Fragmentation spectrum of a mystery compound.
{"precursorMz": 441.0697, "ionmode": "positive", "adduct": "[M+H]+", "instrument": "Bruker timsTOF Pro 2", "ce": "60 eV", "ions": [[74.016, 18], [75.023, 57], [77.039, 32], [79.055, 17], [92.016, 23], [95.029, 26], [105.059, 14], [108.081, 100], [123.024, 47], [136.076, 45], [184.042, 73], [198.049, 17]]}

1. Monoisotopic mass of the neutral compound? 440.0624
2. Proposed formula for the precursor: C17H18FN4O5S2+
3. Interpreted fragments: 184.042 C8H10NO2S+; 95.029 C6H4F+; 92.016 C2H6NOS+; 77.039 C6H5+; 75.023 C6H3+
4. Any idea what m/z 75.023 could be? C6H3+
5. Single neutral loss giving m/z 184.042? C9H8FN3O3S
6. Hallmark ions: 77.039 = phenyl
7. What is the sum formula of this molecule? C17H17FN4O5S2
8. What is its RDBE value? 11
9. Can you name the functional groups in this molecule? sulfonamide; benzene ring; aryl fluoride
10. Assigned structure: CN(C)S(=O)(=O)c1ccc(S(=O)(=O)NCc2noc(-c3cccc(F)c3)n2)cc1
